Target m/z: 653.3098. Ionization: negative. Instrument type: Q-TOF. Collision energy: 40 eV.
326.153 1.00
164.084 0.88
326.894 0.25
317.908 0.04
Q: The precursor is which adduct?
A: [2M-H]-
Q: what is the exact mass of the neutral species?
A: 327.1583
Q: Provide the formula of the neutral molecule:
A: C18H21N3O3
Q: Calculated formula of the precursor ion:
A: C36H41N6O6-
Q: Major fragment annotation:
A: 164.084 C8H10N3O-
Q: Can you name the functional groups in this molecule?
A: carboxylic acid, amide, benzene ring, pyrazole
Q: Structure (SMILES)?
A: CC(CNC(=O)c1cnn2c1CCCC2)(C(=O)O)c1ccccc1
